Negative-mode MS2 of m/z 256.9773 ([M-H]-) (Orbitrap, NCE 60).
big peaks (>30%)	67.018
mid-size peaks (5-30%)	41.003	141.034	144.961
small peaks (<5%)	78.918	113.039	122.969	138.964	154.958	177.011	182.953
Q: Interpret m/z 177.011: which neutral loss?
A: CHClO2
Q: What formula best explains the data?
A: C11H8Cl2O3
Q: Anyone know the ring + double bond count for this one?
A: 7
Q: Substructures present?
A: carboxylic acid, ketone, benzene ring, aryl chloride
Q: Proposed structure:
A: O=C(O)C1CC1C(=O)c1ccc(Cl)c(Cl)c1
